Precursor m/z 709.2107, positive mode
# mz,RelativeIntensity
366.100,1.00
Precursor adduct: [2M+Na]+. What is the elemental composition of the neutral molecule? C16H17N5O2S. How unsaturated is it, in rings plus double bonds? 11. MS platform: Bruker timsTOF Pro 2. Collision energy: stepped 20/40/60 eV. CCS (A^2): 264.9.
